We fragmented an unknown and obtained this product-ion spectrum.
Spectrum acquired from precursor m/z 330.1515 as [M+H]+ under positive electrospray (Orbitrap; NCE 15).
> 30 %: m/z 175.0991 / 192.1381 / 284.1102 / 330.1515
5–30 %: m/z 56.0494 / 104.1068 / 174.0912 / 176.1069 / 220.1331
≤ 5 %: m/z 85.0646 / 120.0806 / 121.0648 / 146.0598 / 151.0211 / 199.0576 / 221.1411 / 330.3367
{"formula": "C19H23NO2S", "groups": "amide; thioether; benzene ring", "smiles": "CCOCCCNC(=O)C(Sc1ccccc1)c1ccccc1", "name": "N-(3-ethoxypropyl)-2-phenyl-2-(phenylsulfanyl)acetamide"}
